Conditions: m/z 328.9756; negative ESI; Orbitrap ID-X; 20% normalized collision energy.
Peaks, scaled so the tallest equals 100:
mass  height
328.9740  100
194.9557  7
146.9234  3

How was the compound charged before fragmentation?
[M-H]-
Provide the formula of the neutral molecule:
C15H11BrN2S
Write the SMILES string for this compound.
Brc1ccc(Nc2nc(-c3ccccc3)cs2)cc1
